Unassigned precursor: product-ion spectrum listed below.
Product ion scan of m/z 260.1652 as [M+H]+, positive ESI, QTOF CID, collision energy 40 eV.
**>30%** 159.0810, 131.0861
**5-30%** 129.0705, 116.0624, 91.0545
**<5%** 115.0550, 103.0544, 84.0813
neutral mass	259.1572
formula	C16H21NO2
rdbe	7
smiles	O=C(c1ccc2c(c1)CCCC2)N1CCCC1CO
name	[(2S)-1-(5,6,7,8-tetrahydronaphthalene-2-carbonyl)pyrrolidin-2-yl]methanol
